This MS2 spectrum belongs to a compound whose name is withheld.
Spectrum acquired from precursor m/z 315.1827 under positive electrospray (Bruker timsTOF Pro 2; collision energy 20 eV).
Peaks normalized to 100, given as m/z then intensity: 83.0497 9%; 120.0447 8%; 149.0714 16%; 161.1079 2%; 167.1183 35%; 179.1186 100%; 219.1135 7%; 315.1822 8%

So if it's [M+H]+, the molecule itself is 315.1827 - 1.0073 = 314.1754 Da.
Searched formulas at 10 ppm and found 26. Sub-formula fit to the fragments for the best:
C14H23FN4O3 0.0 ppm, 96%
C15H27N2O3P -1.6 ppm, 96%
C17H22N4O2 +3.7 ppm, 100%
C14H26N4O2S -7.1 ppm, 96%
C10H19FN10O +8.6 ppm, 96%
Fragment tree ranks C17H22N4O2 first (+3.7 ppm, RDBE 9).
Proposed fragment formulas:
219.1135 C12H15N2O2+, loss of C5H8N2
179.1186 C10H15N2O+, loss of C7H8N2O
167.1183 C9H15N2O+, loss of C8H8N2O
149.0714 C8H9N2O+, loss of C9H14N2O
120.0447 C7H6NO+, loss of C10H17N3O
83.0497 C5H7O+, loss of C12H16N4O
Portions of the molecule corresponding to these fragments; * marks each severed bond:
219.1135 *C1OCCC1CNC(=O)c1cccnc1C
179.1186 *CC1CCOC1c1cnn(CC)c1
167.1183 *C1CCOC1c1cnn(CC)c1
149.0714 *CNC(=O)c1cccnc1C
This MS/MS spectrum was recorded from CCn1cc(C2OCCC2CNC(=O)c2cccnc2C)cn1, which has the formula C17H22N4O2.
